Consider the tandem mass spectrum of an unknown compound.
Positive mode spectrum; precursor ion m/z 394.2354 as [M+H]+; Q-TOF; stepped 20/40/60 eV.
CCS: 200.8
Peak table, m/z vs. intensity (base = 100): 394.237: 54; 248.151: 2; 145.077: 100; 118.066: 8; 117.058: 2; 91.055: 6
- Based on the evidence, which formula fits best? C21H27N7O
- Connectivity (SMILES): CNC(=O)c1nc(C)c(C)c(N2CCC(NCc3nn(C)c4ccccc34)C2)n1
